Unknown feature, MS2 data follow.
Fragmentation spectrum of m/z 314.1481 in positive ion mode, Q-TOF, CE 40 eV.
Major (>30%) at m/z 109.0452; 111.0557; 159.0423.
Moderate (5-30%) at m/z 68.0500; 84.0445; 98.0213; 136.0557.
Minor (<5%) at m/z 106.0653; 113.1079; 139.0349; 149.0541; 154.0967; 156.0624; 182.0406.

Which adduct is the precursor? [M+H]+
Neutral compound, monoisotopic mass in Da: 313.1402
The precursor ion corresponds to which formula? C15H19F3N3O+
For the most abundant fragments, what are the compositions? 159.0423 C8H6F3+, 111.0557 C5H7N2O+, 68.0500 C4H6N+
Calculated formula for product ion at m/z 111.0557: C5H7N2O+
Precursor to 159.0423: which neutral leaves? C7H13N3O
Neutral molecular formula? C15H18F3N3O
Q: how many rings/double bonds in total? 7
Please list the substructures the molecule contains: nitrile, urea, benzene ring, trifluoromethyl
Deduced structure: c1cccc(C(NC(=O)N(CC)CC(C)C#N)C(F)(F)F)c1
